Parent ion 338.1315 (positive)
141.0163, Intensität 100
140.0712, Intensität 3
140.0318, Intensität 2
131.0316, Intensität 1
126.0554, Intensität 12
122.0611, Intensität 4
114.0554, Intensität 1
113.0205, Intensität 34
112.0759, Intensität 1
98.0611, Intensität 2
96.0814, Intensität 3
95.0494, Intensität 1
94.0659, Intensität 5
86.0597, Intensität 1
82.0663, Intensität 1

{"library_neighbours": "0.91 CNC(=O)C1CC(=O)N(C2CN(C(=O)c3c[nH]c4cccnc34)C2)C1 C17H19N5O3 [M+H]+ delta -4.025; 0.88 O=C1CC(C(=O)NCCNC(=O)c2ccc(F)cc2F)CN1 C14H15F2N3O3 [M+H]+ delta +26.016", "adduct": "[M+H]+", "candidate_formulas": "C16H17F2N3O3 (+1.3 ppm), C13H24ClN3O3S (+4.5 ppm), C22H15N3O (+8.0 ppm), C11H23F4N3S2 (-8.1 ppm); 61 CHNOPSFCl formulas within 10 ppm", "formula": "C16H17F2N3O3", "rdbe": "9", "smiles": "Fc1cc(F)ccc1C(=O)N1CC(N2CC(C(=O)NC)CC2=O)C1", "name": "1-[1-(2,4-difluorobenzoyl)azetidin-3-yl]-N-methyl-5-oxopyrrolidine-3-carboxamide", "instrument": "Bruker timsTOF Pro 2", "collision_energy": "60 eV", "ccs": "170.0"}
